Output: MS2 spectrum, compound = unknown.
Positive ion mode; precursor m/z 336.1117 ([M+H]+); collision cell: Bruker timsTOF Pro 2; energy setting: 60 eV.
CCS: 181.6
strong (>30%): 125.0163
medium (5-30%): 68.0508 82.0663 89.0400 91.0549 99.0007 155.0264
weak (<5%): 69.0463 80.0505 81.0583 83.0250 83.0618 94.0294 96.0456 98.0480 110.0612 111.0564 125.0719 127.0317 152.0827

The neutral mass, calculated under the [M+H]+ assumption, is 336.1117 - 1.0073 = 335.1044 Da.
Of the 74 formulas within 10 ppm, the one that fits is C16H18ClN3O3 (+2.3 ppm, RDBE 9).
Product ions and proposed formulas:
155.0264 C8H8ClO+, loss of C8H11N3O2
125.0163 C7H6Cl+, loss of C9H13N3O3; chlorobenzyl
111.0564 C5H7N2O+, loss of C11H12ClNO2
99.0007 C5H4Cl+, loss of C11H15N3O3
91.0549 C7H7+, loss of C9H12ClN3O3
89.0400 C7H5+, loss of C9H14ClN3O3
82.0663 C5H8N+, loss of C11H11ClN2O3
80.0505 C5H6N+, loss of C11H13ClN2O3
68.0508 C4H6N+, loss of C12H13ClN2O3
Substructure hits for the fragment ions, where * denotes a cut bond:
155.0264 *COc1cccc(Cl)c1C
125.0163 *c1cccc(Cl)c1C
91.0549 *c1cccc(*)c1C
89.0400 *c1cccc(*)c1C
This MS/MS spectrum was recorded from Cc1noc(C2CCN(C(=O)COc3cccc(Cl)c3C)C2)n1, which has the formula C16H18ClN3O3.
Because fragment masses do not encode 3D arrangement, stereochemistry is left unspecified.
